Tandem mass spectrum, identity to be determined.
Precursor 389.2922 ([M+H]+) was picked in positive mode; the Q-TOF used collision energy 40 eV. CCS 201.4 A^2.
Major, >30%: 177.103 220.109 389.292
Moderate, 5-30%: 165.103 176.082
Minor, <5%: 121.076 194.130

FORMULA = C22H36N4O2
SMILES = CC1CC(CCNC(=O)NCc2ccc(N3CCOCC3)nc2)CC(C)(C)C1
NAME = 1-{[6-(morpholin-4-yl)pyridin-3-yl]methyl}-3-[2-(3,3,5-trimethylcyclohexyl)ethyl]urea
